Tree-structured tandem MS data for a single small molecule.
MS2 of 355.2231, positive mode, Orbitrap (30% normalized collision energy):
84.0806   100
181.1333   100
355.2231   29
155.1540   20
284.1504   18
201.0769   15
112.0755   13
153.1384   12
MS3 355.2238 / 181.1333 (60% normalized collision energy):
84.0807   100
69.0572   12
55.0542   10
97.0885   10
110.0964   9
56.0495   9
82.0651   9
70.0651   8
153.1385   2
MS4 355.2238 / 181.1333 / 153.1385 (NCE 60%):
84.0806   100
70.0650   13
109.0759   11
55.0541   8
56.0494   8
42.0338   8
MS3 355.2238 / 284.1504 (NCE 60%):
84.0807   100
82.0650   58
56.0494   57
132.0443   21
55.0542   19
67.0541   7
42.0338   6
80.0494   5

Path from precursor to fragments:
C19H27N6O+, minus C9H10N4 gives C10H17N2O+, minus CO gives C9H17N2+
C19H27N6O+, minus C4H9N gives C15H18N5O+
Adduct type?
[M+H]+
Write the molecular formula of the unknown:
C19H26N6O
Candidate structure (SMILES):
O=C(Nc1cccc(Cn2cncn2)c1)N1CCCC(N2CCCC2)C1
